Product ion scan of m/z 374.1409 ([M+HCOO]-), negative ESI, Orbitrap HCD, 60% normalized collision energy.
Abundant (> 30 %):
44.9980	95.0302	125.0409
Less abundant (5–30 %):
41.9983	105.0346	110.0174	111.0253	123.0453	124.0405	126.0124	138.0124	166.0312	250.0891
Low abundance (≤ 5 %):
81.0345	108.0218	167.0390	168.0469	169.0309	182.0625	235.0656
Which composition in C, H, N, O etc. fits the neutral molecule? C19H20FNO3
Main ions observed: 166.0312 C8H5FNO2-, 125.0409 C7H6FO-, 111.0253 C6H4FO-, 110.0174 C6H3FO-, 95.0302 C6H4F-
Give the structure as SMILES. COc1ccc(C(=O)NCC(O)(c2ccccc2)C2CC2)cc1F
